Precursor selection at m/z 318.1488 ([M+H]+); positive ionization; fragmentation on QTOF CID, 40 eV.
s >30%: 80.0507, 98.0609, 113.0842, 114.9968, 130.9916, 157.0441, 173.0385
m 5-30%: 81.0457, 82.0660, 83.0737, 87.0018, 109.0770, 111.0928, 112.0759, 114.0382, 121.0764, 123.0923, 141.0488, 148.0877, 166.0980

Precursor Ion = C13H24N3O4S+
Formula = C13H23N3O4S
Groups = methoxy; sulfonamide; pyrrolidine; imidazole
Smiles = COCC1CC(OC)CN1S(=O)(=O)c1cn(C(C)C)cn1
